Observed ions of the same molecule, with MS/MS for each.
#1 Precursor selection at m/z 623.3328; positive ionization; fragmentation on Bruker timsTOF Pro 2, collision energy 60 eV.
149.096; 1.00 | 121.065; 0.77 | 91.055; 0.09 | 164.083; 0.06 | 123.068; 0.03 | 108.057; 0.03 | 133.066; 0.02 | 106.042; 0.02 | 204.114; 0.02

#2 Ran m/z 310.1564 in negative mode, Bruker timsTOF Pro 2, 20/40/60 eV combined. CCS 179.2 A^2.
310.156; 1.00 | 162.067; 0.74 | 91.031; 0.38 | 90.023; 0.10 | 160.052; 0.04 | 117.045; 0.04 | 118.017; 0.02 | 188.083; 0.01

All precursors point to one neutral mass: 311.1628 from 623.3328 as [2M+H]+; 311.1637 from 310.1564 as [M-H]-.
1. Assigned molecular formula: C18H21N3O2
2. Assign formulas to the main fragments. from the [2M+H]+ precursor, 164.083 C8H10N3O+; 149.096 C10H13O+; 121.065 C8H9O+; 91.055 C7H7+
3. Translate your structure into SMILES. CCN(C(=O)c1cc(C#N)c[nH]1)C(C)Cc1ccc(OC)cc1
